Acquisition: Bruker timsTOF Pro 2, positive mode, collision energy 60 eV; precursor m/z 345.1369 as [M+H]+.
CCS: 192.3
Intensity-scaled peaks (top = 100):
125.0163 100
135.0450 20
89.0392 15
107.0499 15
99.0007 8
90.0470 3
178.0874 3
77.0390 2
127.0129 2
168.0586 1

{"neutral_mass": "344.1292", "diagnostic_ions": "125.0163 = chlorobenzyl", "formula": "C19H21ClN2O2", "rdbe": "10", "smiles": "O=C(O)c1ccc(CN2CCN(Cc3ccc(Cl)cc3)CC2)cc1"}
